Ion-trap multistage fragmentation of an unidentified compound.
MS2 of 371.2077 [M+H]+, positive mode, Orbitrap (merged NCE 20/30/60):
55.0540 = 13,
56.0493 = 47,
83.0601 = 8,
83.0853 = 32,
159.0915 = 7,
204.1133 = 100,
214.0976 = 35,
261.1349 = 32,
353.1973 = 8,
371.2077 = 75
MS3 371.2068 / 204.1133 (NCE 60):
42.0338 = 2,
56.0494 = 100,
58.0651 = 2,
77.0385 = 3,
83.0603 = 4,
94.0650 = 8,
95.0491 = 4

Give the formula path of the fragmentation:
C20H27N4O3+, minus C9H13NO2 gives C11H14N3O+
Question: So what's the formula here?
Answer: C20H26N4O3
Question: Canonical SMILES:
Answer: C(NC(=O)C1CCCCC1)C(=O)Nc1c(C)n(C)n(-c2ccccc2)c1=O
